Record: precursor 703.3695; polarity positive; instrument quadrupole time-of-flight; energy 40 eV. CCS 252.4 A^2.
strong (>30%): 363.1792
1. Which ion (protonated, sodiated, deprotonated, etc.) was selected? [2M+Na]+
2. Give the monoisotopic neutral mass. 340.1899
3. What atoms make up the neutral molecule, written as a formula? C19H24N4O2
4. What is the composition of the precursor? C38H48N8NaO4+
5. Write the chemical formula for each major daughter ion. 363.1792 C19H24N4NaO2+
